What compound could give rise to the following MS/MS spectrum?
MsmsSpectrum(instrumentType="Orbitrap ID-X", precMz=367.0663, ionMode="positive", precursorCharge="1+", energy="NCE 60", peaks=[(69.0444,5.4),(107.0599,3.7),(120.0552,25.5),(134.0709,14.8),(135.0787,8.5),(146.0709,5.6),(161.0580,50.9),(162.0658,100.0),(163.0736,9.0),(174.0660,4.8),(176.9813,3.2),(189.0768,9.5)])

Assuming [M+H]+, subtracting the adduct gives 367.0663 - 1.0073 = 366.0590 Da for the neutral.
Formula: C15H12F2N4O3S, -2.2 ppm, RDBE 11 (one of 80 candidates at 5 ppm).
Fragments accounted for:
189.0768 C9H9N4O+, loss of C6H4F2O2S
162.0658 C8H8N3O+, loss of C7H5F2NO2S
161.0580 C8H7N3O+, loss of C7H6F2NO2S
134.0709 C7H8N3+, loss of C8H5F2NO3S
120.0552 C6H6N3+, loss of C9H7F2NO3S
Match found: C15H12F2N4O3S / c1c(F)cc(S(=O)(=O)N2CCc3nc4cc[nH]n4c(=O)c3C2)cc1F
